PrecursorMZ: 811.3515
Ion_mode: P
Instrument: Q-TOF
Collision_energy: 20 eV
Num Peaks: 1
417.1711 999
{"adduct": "[2M+Na]+", "neutral_mass": "394.1805", "formula": "C22H23FN4O2"}
